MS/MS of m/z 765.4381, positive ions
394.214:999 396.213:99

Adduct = [2M+Na]+
Formula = C18H33N3O3S
Instrument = Bruker timsTOF Pro 2
Collision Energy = 60 eV
Ccs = 272.7
